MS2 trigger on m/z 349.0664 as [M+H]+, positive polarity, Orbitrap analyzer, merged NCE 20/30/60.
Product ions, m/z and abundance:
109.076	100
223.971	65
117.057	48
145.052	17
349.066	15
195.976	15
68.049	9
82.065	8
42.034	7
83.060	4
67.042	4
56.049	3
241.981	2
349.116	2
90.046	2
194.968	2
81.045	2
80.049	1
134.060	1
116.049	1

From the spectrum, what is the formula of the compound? C15H17BrN4O. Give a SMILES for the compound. Cn1cc(CCNC(=O)c2cc(Br)cnc2C2CC2)cn1.
